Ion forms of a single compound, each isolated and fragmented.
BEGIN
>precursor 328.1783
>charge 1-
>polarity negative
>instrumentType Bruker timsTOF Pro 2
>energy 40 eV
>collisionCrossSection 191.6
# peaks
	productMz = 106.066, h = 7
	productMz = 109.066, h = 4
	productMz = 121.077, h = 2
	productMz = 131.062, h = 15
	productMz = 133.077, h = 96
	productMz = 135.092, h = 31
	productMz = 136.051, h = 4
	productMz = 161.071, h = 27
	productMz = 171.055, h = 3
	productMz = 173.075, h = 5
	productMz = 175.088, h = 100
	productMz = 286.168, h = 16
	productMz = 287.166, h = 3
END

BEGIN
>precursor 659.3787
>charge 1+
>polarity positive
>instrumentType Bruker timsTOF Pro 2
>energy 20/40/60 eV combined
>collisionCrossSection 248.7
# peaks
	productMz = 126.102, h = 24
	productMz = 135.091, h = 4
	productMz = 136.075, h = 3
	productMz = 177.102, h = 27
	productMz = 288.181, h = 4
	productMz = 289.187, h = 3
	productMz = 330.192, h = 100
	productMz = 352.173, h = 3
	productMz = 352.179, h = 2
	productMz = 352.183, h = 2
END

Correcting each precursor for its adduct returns 329.1856 from 328.1783 as [M-H]-, 329.1857 from 659.3787 as [2M+H]+.
1. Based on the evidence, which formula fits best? C17H23N5O2
2. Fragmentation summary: from the [M-H]- precursor, 286.168 C15H20N5O-; 175.088 C10H11N2O-; 161.071 C9H9N2O-; 135.092 C8H11N2-; 133.077 C8H9N2-
3. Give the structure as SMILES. N(CC(=O)Nc1c(C)nn(C)c1C)c1cc(NC(C)=O)ccc1C
